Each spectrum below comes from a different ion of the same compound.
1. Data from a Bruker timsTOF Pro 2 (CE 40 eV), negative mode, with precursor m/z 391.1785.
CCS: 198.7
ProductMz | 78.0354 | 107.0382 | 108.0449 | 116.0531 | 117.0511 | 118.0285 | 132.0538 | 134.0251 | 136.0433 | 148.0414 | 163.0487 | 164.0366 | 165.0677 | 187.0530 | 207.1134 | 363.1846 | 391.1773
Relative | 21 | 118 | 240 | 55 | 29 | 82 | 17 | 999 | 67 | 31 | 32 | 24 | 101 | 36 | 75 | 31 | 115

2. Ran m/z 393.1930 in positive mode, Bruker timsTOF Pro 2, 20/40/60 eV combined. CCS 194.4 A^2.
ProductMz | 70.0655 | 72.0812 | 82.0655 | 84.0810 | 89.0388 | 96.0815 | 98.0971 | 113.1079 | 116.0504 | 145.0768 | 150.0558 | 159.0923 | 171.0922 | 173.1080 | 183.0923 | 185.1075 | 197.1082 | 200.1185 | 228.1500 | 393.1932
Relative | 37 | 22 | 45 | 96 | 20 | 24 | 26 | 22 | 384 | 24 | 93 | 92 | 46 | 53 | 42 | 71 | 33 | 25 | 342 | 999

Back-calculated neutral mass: 392.1858 from 391.1785 as [M-H]-, 392.1857 from 393.1930 as [M+H]+.
Formula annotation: C22H24N4O3. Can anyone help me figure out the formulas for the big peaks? from the [M+H]+ precursor, 228.1500 C14H18N3+, 159.0923 C10H11N2+, 150.0558 C8H8NO2+, 116.0504 C8H6N+, 84.0810 C5H10N+. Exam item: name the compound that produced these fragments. N-(1,3-dioxaindan-5-yl)-2-{4-[(4-cyanophenyl)methyl]-1,4-diazepan-1-yl}acetamide. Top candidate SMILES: C1Oc2ccc(NC(=O)CN3CCCN(Cc4ccc(C#N)cc4)CC3)cc2O1.
